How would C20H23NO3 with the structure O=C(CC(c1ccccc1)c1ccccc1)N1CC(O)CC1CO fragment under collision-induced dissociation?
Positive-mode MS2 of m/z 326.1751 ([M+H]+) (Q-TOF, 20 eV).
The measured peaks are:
# moderate, 5 to 30%
100.0760 167.0863
# major, over 30%
118.0866 326.1754
